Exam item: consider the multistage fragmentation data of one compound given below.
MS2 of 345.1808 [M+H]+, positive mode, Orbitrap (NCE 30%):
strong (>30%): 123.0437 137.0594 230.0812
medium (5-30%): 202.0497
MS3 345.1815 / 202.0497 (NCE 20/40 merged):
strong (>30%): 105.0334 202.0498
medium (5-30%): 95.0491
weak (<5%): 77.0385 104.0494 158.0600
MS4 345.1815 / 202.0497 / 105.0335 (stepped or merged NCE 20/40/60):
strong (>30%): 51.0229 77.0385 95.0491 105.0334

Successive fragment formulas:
C19H25N2O4+, minus C8H17NO gives C11H8NO3+, minus C4H3NO2 gives C7H5O+
Q: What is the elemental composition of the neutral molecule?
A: C19H24N2O4
Q: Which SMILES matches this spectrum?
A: CCCc1occc1C(=O)N1CCN(C(=O)c2cc(C)oc2C)CC1
